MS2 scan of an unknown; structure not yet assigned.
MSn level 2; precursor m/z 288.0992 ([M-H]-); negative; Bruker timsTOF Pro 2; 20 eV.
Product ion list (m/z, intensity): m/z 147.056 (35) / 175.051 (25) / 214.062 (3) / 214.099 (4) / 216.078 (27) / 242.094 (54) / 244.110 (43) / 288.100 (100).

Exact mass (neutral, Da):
289.1063
Which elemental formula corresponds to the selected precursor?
C14H14N3O4-
Note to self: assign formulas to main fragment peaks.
244.110 C13H14N3O2-, 242.094 C13H12N3O2-, 147.056 C8H7N2O-
Deduce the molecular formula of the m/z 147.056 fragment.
C8H7N2O-
Neutral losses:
CO2 (carbon dioxide) to 244.110, CH2O2 (formic acid (or H2O + CO)) to 242.094
Based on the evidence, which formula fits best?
C14H15N3O4
Total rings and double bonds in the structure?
9
Anyone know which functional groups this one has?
carboxylic acid, amide, benzene ring, pyrrolidine, imidazole
SMILES:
Cn1c(=O)[nH]c2ccc(C(=O)N3CCCC3C(=O)O)cc21
